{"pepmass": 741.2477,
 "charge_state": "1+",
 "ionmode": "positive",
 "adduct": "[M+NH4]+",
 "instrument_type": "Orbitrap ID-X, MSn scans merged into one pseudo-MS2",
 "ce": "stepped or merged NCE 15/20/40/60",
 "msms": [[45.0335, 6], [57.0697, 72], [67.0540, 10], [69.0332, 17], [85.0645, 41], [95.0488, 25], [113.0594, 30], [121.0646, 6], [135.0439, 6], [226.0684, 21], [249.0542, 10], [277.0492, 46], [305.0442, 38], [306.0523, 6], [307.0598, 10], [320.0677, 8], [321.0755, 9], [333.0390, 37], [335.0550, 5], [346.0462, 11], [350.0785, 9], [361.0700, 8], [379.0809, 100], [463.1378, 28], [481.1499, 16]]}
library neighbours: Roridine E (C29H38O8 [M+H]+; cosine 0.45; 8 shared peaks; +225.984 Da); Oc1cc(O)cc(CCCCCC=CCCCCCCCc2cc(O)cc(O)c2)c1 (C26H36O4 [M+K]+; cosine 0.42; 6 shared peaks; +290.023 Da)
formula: C34H36F3NO13
class: Phenylpropanoids and polyketides > Anthracyclines
groups: ester; amide; ketone; phenol; alcohol; methoxy; benzene ring
smiles: CCCCC(=O)OCC(=O)C1(O)Cc2c(O)c3c(c(O)c2C(OC2CC(NC(=O)C(F)(F)F)C(O)C(C)O2)C1)C(=O)c1c(OC)cccc1C3=O
name: Valrubicin
